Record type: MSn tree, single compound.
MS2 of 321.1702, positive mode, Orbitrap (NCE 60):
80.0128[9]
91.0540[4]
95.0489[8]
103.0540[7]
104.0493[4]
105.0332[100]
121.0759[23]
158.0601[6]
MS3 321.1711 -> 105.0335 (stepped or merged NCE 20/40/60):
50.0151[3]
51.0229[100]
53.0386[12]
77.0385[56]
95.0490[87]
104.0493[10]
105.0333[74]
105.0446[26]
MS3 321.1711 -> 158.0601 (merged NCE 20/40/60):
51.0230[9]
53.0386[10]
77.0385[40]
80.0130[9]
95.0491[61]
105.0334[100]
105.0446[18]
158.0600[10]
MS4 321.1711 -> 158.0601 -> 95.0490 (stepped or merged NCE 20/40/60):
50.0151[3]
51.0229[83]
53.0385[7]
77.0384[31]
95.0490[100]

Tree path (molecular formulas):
C19H21N4O+ -(C9H13N3)-> C10H8NO+
{"adduct": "[M+H]+", "formula": "C19H20N4O", "name": "1-[(5-PHENYL-1,2-OXAZOL-4-YL)METHYL]-4-(PYRIDIN-2-YL)PIPERAZINE", "smiles": "c1ccc(-c2oncc2CN2CCN(c3ccccn3)CC2)cc1"}
